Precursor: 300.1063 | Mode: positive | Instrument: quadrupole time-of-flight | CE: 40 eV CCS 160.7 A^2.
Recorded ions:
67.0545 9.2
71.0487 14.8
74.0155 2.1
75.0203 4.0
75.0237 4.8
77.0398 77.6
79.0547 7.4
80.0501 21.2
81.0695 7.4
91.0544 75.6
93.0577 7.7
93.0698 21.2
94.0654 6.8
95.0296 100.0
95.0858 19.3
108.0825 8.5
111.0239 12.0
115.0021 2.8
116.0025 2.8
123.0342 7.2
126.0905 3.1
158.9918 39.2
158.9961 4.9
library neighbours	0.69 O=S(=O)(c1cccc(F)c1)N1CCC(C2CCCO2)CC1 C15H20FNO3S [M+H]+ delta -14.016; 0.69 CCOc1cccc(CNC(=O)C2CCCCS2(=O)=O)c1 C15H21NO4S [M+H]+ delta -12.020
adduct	[M+H]+
candidate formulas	C14H18FNO3S (-0.4 ppm), C14H21NO2S2 (-7.8 ppm), C14H13N5O3 (-9.4 ppm), C13H21Cl2F2N (-9.7 ppm); 35 CHNOPSFCl formulas within 10 ppm
formula	C14H18FNO3S
fragments	158.9918 C6H4FO2S+, 95.0296 C6H4F+, 91.0544 C7H7+
groups	methoxy, sulfonamide, benzene ring, aryl fluoride
smiles	COC1CC(NS(=O)(=O)c2ccccc2F)C12CCC2
name	2-fluoro-N-{3-methoxyspiro[3.3]heptan-1-yl}benzene-1-sulfonamide
